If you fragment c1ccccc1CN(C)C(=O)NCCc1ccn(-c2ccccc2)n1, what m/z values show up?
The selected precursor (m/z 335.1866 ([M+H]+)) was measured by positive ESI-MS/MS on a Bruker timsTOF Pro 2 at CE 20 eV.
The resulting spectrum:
strong (>30%): 214.0983 [C12H12N3O+]
medium (5-30%): 91.0550 [C7H7+] 122.0969 [C8H12N+]
weak (<5%): 171.0922 [C11H11N2+] 335.1872 [C20H23N4O+]
